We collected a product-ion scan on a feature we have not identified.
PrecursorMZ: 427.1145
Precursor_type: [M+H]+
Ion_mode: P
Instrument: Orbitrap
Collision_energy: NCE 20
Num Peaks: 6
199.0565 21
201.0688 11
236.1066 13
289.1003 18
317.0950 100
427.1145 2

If [M+H]+ is correct, the neutral compound is 427.1145 - 1.0073 = 426.1072 Da.
Taking C22H22N2O3S2 from the 138 candidates at 5 ppm (+0.1 ppm error, RDBE 13).
Annotated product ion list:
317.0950 C16H17N2O3S+, loss of C6H6S
289.1003 C15H17N2O2S+, loss of C7H6OS
236.1066 C16H14NO+, loss of C6H9NO2S2
201.0688 C8H13N2O2S+, loss of C14H10OS
Portions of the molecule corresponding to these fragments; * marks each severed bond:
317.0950 *C(C(=O)NCCc1ccc(S(N)(=O)=O)cc1)c1ccccc1
236.1066 *c1ccc(CCNC(=O)C(*)c2ccccc2)cc1
201.0688 *NCCc1ccc(S(N)(=O)=O)cc1
Molecule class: Benzenesulfonamides
With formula C22H22N2O3S2, the structure that explains the spectrum is NS(=O)(=O)c1ccc(CCNC(=O)C(Sc2ccccc2)c2ccccc2)cc1.
